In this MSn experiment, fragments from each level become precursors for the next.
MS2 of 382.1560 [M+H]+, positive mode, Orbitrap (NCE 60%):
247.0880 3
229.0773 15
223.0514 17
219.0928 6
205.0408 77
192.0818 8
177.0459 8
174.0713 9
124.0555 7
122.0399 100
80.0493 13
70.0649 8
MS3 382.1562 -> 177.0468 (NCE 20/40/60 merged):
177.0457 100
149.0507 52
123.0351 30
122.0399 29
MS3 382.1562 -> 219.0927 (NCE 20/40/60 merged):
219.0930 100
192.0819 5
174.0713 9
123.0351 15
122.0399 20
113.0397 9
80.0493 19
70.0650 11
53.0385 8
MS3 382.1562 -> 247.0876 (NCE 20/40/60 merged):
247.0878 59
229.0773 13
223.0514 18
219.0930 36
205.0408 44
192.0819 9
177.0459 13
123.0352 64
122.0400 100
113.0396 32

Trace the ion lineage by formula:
C21H21FN3O3+ -(C12H15NO2)-> C9H6FN2O+
C21H21FN3O3+ -(C9H9NO2)-> C12H12FN2O+
C21H21FN3O3+ -(C8H9NO)-> C13H12FN2O2+
{"formula": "C21H20FN3O3", "smiles": "CCCOc1cn(-c2ccc(F)cc2)nc1C(=O)Nc1cccc(C(C)=O)c1", "name": "N-(3-acetylphenyl)-1-(4-fluorophenyl)-4-propoxy-1H-pyrazole-3-carboxamide"}
